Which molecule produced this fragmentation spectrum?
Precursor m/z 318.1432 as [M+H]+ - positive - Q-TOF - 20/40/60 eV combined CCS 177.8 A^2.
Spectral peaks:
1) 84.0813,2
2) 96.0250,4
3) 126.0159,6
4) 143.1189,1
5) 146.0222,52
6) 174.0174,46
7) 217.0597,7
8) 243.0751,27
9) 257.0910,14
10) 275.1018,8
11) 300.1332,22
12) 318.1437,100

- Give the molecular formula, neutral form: C14H18F3N3O2
- Structure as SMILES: CC(O)CN1CCN(C(=O)c2ccc(C(F)(F)F)nc2)CC1
